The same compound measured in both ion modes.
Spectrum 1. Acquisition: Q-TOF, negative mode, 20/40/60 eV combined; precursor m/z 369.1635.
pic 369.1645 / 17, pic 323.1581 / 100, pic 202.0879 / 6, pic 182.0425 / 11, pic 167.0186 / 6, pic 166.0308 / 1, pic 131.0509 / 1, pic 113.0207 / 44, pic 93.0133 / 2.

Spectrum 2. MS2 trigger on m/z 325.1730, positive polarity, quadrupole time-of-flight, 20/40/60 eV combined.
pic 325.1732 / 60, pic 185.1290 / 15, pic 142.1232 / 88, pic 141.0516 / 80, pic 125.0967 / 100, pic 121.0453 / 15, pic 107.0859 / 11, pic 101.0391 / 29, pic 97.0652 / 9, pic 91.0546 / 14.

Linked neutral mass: 324.1653 from 369.1635 as [M+HCOO]-, 324.1657 from 325.1730 as [M+H]+
formula	C17H22F2N2O2
fragments	from the [M+H]+ precursor, 185.1290 C9H17N2O2+, 142.1232 C8H16NO+, 141.0516 C8H7F2+, 125.0967 C8H13O+, 101.0391 C8H5+
smiles	CC(NC(=O)NC1C2CCOC2C1(C)C)c1ccc(F)c(F)c1
name	1-[1-(3,4-difluorophenyl)ethyl]-3-{7,7-dimethyl-2-oxabicyclo[3.2.0]heptan-6-yl}urea
